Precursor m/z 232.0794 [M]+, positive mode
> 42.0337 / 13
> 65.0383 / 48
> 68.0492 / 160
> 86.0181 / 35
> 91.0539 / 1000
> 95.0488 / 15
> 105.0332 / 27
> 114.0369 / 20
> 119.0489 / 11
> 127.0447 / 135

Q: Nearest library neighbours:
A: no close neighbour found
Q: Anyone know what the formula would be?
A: C13H14NOS+
Q: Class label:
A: Carbonyl compounds
Q: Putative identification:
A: Alagebrium
Q: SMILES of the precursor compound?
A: Cc1sc[n+](CC(=O)c2ccccc2)c1C
Q: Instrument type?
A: Orbitrap ID-X
Q: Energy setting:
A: NCE 60
